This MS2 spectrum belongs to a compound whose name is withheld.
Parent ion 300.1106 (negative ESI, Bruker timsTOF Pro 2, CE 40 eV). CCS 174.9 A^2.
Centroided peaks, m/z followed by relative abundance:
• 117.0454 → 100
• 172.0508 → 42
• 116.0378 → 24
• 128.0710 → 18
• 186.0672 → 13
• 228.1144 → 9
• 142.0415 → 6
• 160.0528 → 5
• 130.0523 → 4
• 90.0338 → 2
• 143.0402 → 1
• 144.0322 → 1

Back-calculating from [M-H]-, 300.1106 + 1.0073 yields a neutral mass of 301.1179 Da.
Mass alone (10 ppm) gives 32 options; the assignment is C14H15N5O3, error +1.3 ppm, RDBE 10.
Sub-formulas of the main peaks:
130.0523 C5H8NO3-, loss of C9H6N4
128.0710 C6H10NO2-, loss of C8H4N4O
Everything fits C1CCN(C(=O)c2ccc(-n3cnnn3)cc2)CC1C(=O)O, a C14H15N5O3 molecule.
Chiral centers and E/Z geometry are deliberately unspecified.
